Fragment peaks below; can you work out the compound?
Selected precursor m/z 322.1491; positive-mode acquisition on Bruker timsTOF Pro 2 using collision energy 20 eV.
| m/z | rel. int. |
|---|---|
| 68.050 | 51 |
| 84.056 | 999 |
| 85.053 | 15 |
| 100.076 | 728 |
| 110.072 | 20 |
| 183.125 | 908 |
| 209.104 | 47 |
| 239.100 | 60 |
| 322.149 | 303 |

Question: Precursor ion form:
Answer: [M+H]+
Question: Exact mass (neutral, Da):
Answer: 321.1413
Question: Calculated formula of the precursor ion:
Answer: C12H19F3N5O2+
Question: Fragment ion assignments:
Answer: 239.100 C9H14F3N2O2+; 100.076 C5H10NO+; 84.056 C3H6N3+
Question: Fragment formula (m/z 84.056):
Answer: C3H6N3+
Question: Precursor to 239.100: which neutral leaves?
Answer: C3H5N3
Question: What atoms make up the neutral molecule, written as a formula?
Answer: C12H18F3N5O2
Question: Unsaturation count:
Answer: 5
Question: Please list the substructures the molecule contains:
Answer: methoxy, urea, pyrrolidine, trifluoromethyl
Question: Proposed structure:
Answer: COC1CC(c2nncn2C)N(C(=O)NC(C)C(F)(F)F)C1
